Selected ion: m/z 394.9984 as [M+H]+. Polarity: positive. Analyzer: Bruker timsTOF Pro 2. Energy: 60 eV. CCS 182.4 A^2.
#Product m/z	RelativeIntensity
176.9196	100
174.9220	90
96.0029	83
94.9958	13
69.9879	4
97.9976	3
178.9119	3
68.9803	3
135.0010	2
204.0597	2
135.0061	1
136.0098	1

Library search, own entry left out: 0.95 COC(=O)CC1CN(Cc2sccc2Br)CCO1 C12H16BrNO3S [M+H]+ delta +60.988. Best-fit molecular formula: C15H15BrN4S2. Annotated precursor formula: C15H16BrN4S2+. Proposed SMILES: Brc1ccc(CN2CCN(c3ncnc4sccc34)CC2)s1.
